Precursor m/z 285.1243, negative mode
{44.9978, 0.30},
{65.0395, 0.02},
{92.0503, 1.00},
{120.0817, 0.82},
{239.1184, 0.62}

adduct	[M+HCOO]-
formula	C15H16N2O
smiles	c1(CC)ccc(NC(=O)Nc2ccccc2)cc1
name	INH14
instrument	Orbitrap ID-X, MSn scans merged into one pseudo-MS2
collision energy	NCE 15/20/40/60 merged
